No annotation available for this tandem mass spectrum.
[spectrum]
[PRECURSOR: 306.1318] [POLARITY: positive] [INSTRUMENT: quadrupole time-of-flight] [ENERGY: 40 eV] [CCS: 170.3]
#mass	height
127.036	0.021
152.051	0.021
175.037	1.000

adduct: [M+H]+
neutral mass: 305.1239
precursor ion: C14H19F3NO3+
fragments: 175.037 C8H6F3O+
formula: C14H18F3NO3
rdbe: 5
groups: amide; methoxy; benzene ring; trifluoromethyl
smiles: COCC(=O)NCc1ccc(OC(C)C)cc1C(F)(F)F
